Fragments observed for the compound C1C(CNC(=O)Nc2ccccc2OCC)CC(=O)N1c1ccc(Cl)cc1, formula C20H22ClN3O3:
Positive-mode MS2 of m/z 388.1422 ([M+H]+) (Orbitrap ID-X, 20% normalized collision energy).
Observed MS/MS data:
110.060   3 = C6H8NO+ | 138.091   100 = C8H12NO+ | 225.079   28 = C11H14ClN2O+ | 251.058   11 = C12H12ClN2O2+ | 388.142   4 = C20H23ClN3O3+
